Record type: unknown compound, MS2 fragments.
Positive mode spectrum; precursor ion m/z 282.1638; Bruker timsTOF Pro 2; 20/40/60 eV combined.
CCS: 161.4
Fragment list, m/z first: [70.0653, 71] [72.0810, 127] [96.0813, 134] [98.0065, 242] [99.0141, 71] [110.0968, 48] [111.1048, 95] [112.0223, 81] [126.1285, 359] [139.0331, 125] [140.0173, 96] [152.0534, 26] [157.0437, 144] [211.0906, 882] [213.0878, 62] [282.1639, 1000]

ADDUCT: [M+H]+
FORMULA: C14H23N3OS
GROUPS: amide; tertiary amine; pyrrolidine; thiazole
SMILES: CC(C)(CN1CCCC1)NC(=O)CCc1cncs1
NAME: N-[2-methyl-1-(pyrrolidin-1-yl)propan-2-yl]-3-(1,3-thiazol-5-yl)propanamide
